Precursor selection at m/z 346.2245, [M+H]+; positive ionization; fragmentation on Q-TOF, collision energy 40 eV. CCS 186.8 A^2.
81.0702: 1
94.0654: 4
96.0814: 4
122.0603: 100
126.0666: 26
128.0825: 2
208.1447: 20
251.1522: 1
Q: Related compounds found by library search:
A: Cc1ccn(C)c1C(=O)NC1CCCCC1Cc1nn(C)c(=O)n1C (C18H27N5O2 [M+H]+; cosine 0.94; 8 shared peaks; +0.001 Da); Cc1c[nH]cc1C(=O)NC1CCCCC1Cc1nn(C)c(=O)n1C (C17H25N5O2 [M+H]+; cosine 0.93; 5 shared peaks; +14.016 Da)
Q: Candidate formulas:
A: C13H30F3N5S (-0.5 ppm), C18H27N5O2 (+2.2 ppm), C17H32ClN3O2 (-3.1 ppm), C15H31N5O2S (-7.6 ppm); 19 CHNOPSFCl formulas within 10 ppm
Q: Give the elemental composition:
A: C18H27N5O2
Q: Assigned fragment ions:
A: 208.1447 C11H18N3O+; 126.0666 C5H8N3O+; 122.0603 C7H8NO+
Q: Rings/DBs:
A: 8
Q: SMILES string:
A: Cc1ccc(C(=O)NC2CCCCC2Cc2nn(C)c(=O)n2C)n1C
